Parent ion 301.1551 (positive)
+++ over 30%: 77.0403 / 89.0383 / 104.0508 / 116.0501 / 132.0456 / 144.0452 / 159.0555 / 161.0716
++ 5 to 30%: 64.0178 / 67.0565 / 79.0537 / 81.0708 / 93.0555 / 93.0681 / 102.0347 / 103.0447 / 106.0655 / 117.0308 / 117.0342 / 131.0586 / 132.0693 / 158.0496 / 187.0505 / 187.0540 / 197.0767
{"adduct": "[M+H]+", "candidate_formulas": "C17H20N2O3 (+1.4 ppm), C9H24N4O5S (+3.6 ppm), C10H25FN4OS2 (+8.1 ppm); 33 CHNOPSFCl formulas within 10 ppm", "formula": "C17H20N2O3", "fragments": "161.0716 C9H9N2O+; 144.0452 C9H6NO+; 116.0501 C8H6N+", "diagnostic_ions": "77.0403 = phenyl", "smiles": "O=C(CC1(O)CCCCC1)Nc1cccc(-c2ncco2)c1", "instrument": "Bruker timsTOF Pro 2", "collision_energy": "60 eV", "ccs": "245.4"}
